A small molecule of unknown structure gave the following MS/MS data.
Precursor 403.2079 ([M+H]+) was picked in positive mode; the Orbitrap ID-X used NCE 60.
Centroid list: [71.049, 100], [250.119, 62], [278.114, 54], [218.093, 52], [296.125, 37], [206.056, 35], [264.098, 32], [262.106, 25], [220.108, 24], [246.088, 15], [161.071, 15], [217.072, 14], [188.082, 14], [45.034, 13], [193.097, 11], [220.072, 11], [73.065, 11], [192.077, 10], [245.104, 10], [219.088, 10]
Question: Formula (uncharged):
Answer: C19H26N6O4
Question: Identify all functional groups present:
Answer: amide, methoxy, imidazole, pyrimidine
Question: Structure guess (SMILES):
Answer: COCCCn1c(C(=O)NCCCn2ccnc2)cc2c(=O)n(C)c(=O)n(C)c21
